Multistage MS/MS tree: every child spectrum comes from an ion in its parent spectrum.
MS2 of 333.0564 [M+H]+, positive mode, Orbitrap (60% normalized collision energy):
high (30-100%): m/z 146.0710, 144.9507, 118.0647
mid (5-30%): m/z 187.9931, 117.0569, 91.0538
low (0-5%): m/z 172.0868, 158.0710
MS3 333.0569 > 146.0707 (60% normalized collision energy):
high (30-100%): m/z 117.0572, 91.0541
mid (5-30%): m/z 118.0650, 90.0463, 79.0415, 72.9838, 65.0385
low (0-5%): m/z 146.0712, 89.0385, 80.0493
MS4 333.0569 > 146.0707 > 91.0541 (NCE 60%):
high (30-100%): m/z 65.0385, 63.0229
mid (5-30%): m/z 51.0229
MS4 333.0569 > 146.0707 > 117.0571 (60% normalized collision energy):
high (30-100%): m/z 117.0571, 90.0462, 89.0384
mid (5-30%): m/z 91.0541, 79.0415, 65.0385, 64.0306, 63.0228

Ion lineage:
C15H14ClN4OS+ -(C7H6ClNOS)-> C8H8N3+ -(CHN3)-> C7H7+
C15H14ClN4OS+ -(C7H6ClNOS)-> C8H8N3+ -(HN2)-> C8H7N+
{"formula": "C15H13ClN4OS", "smiles": "O=C(NCCn1ccc(-c2ccncc2)n1)c1ccc(Cl)s1"}
